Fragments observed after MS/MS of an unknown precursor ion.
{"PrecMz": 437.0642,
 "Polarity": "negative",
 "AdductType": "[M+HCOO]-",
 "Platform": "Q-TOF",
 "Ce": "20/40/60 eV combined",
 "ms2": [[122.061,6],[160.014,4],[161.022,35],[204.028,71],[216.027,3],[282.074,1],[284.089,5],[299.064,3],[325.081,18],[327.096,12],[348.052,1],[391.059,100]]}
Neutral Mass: 392.0654
Fragments: 391.059 C15H14F3N2O5S-, 204.028 C8H5F3NO2-, 161.022 C7H4F3O-
Formula: C15H15F3N2O5S
Groups: amide, phenol, benzene ring, trifluoromethyl
Smiles: NC(=O)C1CCS(=O)(=O)C12CN(C(=O)c1cc(O)cc(C(F)(F)F)c1)C2
